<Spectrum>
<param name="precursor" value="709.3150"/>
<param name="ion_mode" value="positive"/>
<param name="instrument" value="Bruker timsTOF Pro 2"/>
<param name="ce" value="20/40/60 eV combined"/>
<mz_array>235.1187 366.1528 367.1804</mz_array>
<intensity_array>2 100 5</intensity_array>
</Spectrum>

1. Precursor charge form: [2M+Na]+
2. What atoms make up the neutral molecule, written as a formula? C17H21N5O3
3. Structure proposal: CCOc1ccnc(N2CCN(C(=O)c3cc(C4CC4)on3)CC2)n1
4. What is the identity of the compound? 2-[4-(5-cyclopropyl-1,2-oxazole-3-carbonyl)piperazin-1-yl]-4-ethoxypyrimidine
